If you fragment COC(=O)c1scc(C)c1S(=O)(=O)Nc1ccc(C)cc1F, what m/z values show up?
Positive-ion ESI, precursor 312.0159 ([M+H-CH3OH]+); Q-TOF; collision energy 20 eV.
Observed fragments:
77.0392 <3>
124.0560 <68>
140.0506 <14>
156.9765 <3>
172.9714 <3>
187.0826 <5>
205.0377 <2>
220.0608 <3>
228.0489 <4>
246.0399 <3>
247.0443 <5>
248.0540 <23>
312.0174 <100>
